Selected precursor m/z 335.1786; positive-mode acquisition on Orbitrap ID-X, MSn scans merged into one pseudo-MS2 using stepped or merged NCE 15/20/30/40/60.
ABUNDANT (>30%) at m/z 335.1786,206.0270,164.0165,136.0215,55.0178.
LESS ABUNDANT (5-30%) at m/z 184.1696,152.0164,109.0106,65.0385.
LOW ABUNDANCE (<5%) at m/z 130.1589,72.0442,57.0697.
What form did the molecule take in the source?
[M+H]+
So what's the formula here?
C18H26N2O2S
Annotation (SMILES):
CCCCN(CCCC)C(=O)CCn1c(=O)sc2ccccc21
